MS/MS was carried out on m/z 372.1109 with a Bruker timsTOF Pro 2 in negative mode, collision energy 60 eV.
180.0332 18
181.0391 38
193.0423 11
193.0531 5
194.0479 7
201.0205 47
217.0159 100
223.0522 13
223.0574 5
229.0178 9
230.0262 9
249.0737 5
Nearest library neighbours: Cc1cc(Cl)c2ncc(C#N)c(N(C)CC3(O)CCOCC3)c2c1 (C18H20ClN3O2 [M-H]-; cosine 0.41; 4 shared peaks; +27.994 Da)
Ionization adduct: [M-H]-
Neutral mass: 373.1193
Give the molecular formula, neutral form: C19H20ClN3O3
Formula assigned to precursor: C19H19ClN3O3-
What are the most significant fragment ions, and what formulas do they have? 229.0178 C12H6ClN2O-; 223.0522 C13H7N2O2-; 217.0159 C11H6ClN2O-
Calculate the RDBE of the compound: 11
Compound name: 8-chloro-1-[2-(2,6-dimethylmorpholin-4-yl)-2-oxoethyl]-6-methyl-4-oxo-1,4-dihydroquinoline-3-carbonitrile
Any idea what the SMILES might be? Cc1cc(Cl)c2c(c1)c(=O)c(C#N)cn2CC(=O)N1CC(C)OC(C)C1
